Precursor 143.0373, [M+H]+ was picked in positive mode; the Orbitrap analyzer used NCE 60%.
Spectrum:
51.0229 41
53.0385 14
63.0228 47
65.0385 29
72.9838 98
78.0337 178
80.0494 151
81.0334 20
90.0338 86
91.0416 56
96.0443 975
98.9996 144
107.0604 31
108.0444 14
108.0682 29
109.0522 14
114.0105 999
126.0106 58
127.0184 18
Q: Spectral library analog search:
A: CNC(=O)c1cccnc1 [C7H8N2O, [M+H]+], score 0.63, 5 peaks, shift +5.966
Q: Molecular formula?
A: C6H7ClN2
Q: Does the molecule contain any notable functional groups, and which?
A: primary amine, pyridine, aryl chloride
Q: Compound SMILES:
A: NCc1ccnc(Cl)c1
